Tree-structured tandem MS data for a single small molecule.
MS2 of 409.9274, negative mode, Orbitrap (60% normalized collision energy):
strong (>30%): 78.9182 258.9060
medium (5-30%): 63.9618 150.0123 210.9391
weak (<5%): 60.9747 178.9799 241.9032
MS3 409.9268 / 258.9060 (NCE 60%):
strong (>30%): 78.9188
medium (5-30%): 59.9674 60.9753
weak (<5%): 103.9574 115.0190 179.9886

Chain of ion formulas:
C14H9BrN3O3S2-, minus C6H5N3S gives C8H4BrO3S-
- What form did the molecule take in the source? [M-H]-
- From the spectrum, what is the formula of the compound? C14H10BrN3O3S2
- Resolved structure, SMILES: O=C(CS(=O)(=O)c1ccc(Br)cc1)Nc1cccc2nsnc12
